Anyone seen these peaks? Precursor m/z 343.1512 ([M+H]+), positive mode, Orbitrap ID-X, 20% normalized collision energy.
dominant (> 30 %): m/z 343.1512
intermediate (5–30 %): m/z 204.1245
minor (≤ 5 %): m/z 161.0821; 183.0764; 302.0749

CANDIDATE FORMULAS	C8H19F5N6O3 (+0.1 ppm), C16H18N6O3 (-0.3 ppm), C15H26Cl2F2N2 (-0.5 ppm), C9H24ClN8O2P (-2.7 ppm); 32 CHNOPSFCl formulas within 5 ppm
FORMULA	C16H18N6O3
PRECURSOR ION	C16H19N6O3+
FRAGMENTS	204.1245 C10H14N5+; 161.0821 C8H9N4+
SMILES	O=C(CN1C(=O)CCC1=O)N1CCN(c2ncnc3[nH]ccc23)CC1
